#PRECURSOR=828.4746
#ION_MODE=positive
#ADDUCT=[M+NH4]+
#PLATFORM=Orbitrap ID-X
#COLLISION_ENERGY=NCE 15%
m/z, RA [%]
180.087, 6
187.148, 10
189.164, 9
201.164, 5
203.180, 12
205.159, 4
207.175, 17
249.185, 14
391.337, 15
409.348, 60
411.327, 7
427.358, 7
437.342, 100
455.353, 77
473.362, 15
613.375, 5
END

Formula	C42H66O15
Smiles	CC1(C)CCC2(C(=O)OC3OC(CO)C(O)C(O)C3O)CCC3(C)C(=CCC4C5(C)CC(O)C(OC6OC(C(=O)O)C(O)C(O)C6O)C(C)(C)C5CCC43C)C2C1
